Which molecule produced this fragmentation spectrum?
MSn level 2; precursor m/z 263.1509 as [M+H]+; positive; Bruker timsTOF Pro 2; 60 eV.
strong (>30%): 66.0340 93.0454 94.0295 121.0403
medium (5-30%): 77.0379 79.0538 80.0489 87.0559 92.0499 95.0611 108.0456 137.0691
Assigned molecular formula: C13H18N4O2. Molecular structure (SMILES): CCCC1C(=O)NCCN1C(=O)c1cncnc1C.
